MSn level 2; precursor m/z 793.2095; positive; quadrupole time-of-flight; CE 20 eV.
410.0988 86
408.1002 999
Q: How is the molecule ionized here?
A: [2M+Na]+
Q: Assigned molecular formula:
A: C19H19N3O4S
